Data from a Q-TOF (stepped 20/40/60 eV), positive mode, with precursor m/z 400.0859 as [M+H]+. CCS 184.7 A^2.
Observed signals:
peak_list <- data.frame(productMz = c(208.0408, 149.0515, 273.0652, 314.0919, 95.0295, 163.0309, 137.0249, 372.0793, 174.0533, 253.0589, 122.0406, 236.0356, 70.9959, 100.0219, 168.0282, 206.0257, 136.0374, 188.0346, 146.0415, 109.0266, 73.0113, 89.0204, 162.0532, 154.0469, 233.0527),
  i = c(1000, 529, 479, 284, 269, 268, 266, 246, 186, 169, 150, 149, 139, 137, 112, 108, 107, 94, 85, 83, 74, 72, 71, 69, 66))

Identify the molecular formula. C16H13F4N5OS
What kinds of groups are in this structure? tertiary amine, benzene ring, pyrrolidine, trifluoromethyl, aryl fluoride
What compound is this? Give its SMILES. o1nc(-c2cccc(F)c2)nc1C1(C(F)(F)F)CCN(Cc2cnns2)C1
Name: 3-(3-fluorophenyl)-5-{1-[(1,2,3-thiadiazol-5-yl)methyl]-3-(trifluoromethyl)pyrrolidin-3-yl}-1,2,4-oxadiazole
